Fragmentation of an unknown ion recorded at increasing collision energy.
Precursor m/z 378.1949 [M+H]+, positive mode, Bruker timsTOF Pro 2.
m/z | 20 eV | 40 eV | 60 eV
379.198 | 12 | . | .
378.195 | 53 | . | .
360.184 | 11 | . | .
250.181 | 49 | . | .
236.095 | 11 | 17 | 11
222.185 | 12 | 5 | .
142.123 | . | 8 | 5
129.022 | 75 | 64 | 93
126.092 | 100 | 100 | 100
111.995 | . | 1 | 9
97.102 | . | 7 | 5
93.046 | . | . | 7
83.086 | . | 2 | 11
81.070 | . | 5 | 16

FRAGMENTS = 360.184 C20H27ClN3O+; 250.181 C15H24NO2+; 236.095 C12H15ClN3+; 222.185 C14H24NO+; 129.022 C5H6ClN2+; 126.092 C7H12NO+; 83.086 C6H11+; 81.070 C6H9+
FORMULA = C20H28ClN3O2
SMILES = O=C(CC1CCCCC1)NC1CCC(C(=O)Nc2ncccc2Cl)CC1
